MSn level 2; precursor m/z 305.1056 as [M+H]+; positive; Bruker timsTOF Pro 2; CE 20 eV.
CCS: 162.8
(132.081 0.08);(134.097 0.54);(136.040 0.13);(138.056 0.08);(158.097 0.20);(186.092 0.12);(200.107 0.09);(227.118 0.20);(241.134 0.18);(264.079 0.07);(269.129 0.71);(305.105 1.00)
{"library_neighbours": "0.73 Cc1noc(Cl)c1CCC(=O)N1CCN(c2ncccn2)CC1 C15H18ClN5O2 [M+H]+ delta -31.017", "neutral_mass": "304.0979", "formula": "C16H17ClN2O2", "fragments": "269.129 C16H17N2O2+; 227.118 C14H15N2O+; 134.097 C9H12N+", "neutral_losses": "ClH (hydrogen chloride) to 269.129", "groups": "amide; benzene ring; aryl chloride", "smiles": "Cc1cccc2c1N(C(=O)CCc1c(C)noc1Cl)CC2"}
